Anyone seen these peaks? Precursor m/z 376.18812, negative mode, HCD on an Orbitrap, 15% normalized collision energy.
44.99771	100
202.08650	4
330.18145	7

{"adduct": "[M+HCOO]-", "neutral_mass": "331.1896", "candidate_formulas": "C9H27FN7O3P (+0.6 ppm), C18H25N3O3 (+1.0 ppm), C15H26FN3O4 (-2.5 ppm), C14H29F3NO2P (+3.4 ppm); 14 CHNOPSFCl formulas within 5 ppm", "formula": "C18H25N3O3", "precursor_ion": "C19H26N3O5-", "fragments": "330.18145 C18H24N3O3-; 202.08650 C12H12NO2-", "neutral_losses": "CH2O2 (formic acid from the adduct) to 330.18145", "smiles": "N(C(=O)N1CC(=O)N(C)C(C)C1)C1CC1c1ccc(OCC)cc1"}
